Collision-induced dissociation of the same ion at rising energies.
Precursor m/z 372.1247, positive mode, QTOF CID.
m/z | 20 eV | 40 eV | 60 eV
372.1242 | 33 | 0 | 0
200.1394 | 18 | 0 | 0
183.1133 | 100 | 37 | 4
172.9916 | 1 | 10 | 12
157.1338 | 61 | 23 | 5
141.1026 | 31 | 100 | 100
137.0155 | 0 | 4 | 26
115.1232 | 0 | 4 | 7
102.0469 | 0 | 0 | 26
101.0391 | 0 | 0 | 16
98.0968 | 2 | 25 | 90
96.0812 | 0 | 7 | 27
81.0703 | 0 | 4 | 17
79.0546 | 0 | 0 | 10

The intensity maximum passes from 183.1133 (C9H15N2O2+) at low energy to 141.1026 (C7H13N2O+) at high energy.
{"adduct": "[M+H]+", "fragments": "200.1394 C9H18N3O2+; 183.1133 C9H15N2O2+; 172.9916 C8H7Cl2+; 157.1338 C8H17N2O+; 141.1026 C7H13N2O+; 137.0155 C8H6Cl+; 102.0469 C8H6+; 101.0391 C8H5+", "formula": "C17H23Cl2N3O2", "smiles": "C1CC(CNC(C)=O)CN(C(=O)NC(C)c2cc(Cl)ccc2Cl)C1"}
